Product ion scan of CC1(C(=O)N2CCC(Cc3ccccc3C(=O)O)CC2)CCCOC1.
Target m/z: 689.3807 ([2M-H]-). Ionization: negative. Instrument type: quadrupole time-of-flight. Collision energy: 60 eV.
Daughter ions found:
ABUNDANT, over 30% | 145.1032, 344.1871
LESS ABUNDANT, 5 to 30% | 91.0541, 142.0864, 208.1371
LOW ABUNDANCE, up to 5% | 300.1973
